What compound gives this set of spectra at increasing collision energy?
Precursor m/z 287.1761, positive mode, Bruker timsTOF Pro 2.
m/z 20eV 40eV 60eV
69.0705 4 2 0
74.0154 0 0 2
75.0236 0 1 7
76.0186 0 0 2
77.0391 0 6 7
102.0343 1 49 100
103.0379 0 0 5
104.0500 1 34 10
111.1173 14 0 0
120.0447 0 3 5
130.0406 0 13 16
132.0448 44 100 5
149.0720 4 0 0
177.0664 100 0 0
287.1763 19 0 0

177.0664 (C9H9N2O2+) dominates at low energy and 102.0343 (C7H4N+) at high energy.
1. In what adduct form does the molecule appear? [M+H]+
2. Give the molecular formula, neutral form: C17H22N2O2
3. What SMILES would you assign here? N#Cc1cccc(OCC(=O)NC2CCCCCCC2)c1
